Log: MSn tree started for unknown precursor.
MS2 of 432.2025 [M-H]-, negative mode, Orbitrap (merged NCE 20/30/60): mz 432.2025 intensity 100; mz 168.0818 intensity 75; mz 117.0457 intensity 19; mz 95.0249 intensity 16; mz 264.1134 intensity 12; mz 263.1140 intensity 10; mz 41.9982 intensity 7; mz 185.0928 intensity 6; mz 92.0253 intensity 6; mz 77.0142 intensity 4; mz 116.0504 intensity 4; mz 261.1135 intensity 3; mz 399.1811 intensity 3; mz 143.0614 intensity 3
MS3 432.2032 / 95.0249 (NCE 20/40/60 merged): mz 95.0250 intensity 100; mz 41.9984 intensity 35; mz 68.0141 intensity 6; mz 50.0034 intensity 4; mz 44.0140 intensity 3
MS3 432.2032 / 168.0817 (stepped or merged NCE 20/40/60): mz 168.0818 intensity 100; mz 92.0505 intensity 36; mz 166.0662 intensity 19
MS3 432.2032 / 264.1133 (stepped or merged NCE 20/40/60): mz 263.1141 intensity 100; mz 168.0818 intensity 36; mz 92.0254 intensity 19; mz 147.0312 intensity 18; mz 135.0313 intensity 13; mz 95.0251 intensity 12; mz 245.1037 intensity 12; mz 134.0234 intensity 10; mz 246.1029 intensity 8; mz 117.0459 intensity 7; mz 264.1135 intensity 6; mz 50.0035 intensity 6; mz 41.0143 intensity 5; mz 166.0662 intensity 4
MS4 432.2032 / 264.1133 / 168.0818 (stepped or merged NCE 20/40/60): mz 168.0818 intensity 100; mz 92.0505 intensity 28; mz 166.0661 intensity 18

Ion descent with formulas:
C24H26N5O3-, minus C12H16N4O3 gives C12H10N-
C24H26N5O3-, minus C8H12N2O2 gives C16H14N3O-, minus C4H4N2O gives C12H10N-
1. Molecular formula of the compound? C24H27N5O3
2. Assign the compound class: Pyrimidines and pyrimidine derivatives
3. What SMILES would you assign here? O=C(CCCCCCNC(=O)c1cnc(N(c2ccccc2)c2ccccc2)nc1)NO
